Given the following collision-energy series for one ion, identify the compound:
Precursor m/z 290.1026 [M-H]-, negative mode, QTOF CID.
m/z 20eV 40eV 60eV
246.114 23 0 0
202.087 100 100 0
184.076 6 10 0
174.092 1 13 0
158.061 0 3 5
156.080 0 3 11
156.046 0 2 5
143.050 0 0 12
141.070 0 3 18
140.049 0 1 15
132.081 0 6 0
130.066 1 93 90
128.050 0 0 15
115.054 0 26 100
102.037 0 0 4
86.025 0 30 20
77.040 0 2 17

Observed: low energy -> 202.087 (C12H12NO2-) base peak; high energy -> 115.054 (C9H7-) base peak.
- Determine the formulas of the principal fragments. 246.114 C14H16NO3-; 202.087 C12H12NO2-; 174.092 C11H12NO-; 143.050 C10H7O-; 140.049 C10H6N-; 130.066 C9H8N-; 128.050 C9H6N-; 115.054 C9H7-
- So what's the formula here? C15H17NO5
- SMILES: O=C(NC1(C(=O)O)CCc2ccccc21)C1COCCO1
